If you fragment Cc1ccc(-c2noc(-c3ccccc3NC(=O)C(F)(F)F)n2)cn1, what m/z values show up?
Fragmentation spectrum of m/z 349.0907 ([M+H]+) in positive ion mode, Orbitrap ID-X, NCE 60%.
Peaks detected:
strong (>30%): 135.0549
medium (5-30%): 119.0600 [C7H7N2+] 134.0709 [C7H8N3+]
weak (<5%): 93.0569 146.0232 168.0252 [C8H4F2NO+] 216.0266 279.0877 [C15H11N4O2+]
